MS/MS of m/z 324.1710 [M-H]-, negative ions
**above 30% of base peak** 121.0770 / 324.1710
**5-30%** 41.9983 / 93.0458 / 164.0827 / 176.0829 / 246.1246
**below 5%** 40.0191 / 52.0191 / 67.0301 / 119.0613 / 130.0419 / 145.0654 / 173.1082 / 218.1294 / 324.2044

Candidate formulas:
C9H21F2N9O2 (-1.1 ppm), C19H23N3O2 (-2.3 ppm), C12H20FN9O (+2.4 ppm), C11H25ClFN7O (-3.2 ppm), C13H28ClN3O4 (+4.4 ppm); 13 CHNOPSFCl formulas within 5 ppm
Empirical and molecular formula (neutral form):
C19H23N3O2
Q: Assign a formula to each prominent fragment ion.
246.1246 C13H16N3O2-; 176.0829 C9H10N3O-; 121.0770 C7H9N2-; 93.0458 C5H5N2-; 41.9983 CNO-
Top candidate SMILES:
O=C(NCC1(C(O)c2ccccc2)CC1)c1n[nH]c2c1CCCC2
Which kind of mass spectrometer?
Orbitrap ID-X, MSn scans merged into one pseudo-MS2
CE:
merged NCE 20/40/45/60
